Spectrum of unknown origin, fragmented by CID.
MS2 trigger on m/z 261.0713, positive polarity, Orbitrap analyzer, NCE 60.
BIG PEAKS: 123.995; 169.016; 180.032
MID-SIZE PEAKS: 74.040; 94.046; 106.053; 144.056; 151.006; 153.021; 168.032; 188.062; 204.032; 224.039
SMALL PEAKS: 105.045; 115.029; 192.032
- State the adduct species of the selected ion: [M+H]+
- What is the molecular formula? C10H11ClF2N4
- Proposed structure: Cc1nc(NCC(F)(F)CN)c(Cl)cc1C#N
